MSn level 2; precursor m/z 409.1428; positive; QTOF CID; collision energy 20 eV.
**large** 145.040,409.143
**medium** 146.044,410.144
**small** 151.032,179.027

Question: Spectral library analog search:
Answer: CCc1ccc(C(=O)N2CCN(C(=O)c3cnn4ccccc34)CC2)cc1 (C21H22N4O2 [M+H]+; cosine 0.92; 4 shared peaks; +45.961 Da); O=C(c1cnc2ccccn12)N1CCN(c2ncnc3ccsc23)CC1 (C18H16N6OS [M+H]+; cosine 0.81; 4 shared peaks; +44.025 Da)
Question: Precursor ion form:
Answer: [M+H]+
Question: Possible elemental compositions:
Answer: C19H24N2O6S (0.0 ppm), C22H21ClN4O2 (+0.5 ppm), C12H24N8O4S2 (-1.6 ppm), C13H29ClN2O8S (+5.4 ppm), C12H25FN2O12 (-8.9 ppm); 187 CHNOPSFCl formulas within 10 ppm
Question: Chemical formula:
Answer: C22H21ClN4O2
Question: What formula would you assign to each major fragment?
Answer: 145.040 C8H5N2O+
Question: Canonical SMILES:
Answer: O=C(c1ccc2[nH]cnc2c1)N1CCN(C(=O)C2(c3cccc(Cl)c3)CC2)CC1
